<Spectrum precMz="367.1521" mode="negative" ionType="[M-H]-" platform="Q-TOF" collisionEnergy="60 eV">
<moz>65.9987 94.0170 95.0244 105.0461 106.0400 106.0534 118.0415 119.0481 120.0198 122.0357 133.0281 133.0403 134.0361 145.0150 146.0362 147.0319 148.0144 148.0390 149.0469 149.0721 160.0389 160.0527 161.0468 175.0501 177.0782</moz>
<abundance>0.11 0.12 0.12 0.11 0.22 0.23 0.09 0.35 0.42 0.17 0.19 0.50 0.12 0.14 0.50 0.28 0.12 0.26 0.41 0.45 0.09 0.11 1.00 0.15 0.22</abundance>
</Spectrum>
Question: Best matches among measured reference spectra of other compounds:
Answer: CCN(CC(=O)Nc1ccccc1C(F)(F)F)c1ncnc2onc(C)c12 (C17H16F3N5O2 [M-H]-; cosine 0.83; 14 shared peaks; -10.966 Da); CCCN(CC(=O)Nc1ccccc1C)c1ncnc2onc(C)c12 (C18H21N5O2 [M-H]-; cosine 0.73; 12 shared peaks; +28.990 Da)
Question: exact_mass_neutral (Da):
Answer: 368.1597
Question: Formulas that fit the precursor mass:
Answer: C18H20N6O3 (-0.8 ppm), C17H33ClO2S2 (-4.5 ppm), C15H30Cl2N4S (+6.9 ppm), C20H26F2O2S (-7.6 ppm); 76 CHNOPSFCl formulas within 10 ppm
Question: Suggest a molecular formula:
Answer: C18H20N6O3
Question: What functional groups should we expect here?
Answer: amide, benzene ring, pyrimidine
Question: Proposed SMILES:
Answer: c12ncnc(N(CC)CC(=O)Nc3ccc(NC(C)=O)cc3)c1c(C)no2
